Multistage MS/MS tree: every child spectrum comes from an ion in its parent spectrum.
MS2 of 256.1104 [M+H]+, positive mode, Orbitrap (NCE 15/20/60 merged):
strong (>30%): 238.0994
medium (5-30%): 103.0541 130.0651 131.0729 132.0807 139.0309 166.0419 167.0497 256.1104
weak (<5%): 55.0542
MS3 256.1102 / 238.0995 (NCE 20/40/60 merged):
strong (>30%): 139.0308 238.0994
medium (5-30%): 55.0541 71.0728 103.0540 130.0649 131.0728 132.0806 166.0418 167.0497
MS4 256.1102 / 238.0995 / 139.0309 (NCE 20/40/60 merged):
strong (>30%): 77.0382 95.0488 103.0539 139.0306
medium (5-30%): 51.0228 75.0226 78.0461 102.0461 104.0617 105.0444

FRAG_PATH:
C13H19ClNO2+, minus H2O gives C13H17ClNO+, minus C5H9NO gives C8H8Cl+
Question: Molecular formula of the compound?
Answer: C13H18ClNO2
Question: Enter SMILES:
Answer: CC1NC(C)(C)COC1(O)c1cccc(Cl)c1
Question: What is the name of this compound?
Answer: Radafaxine
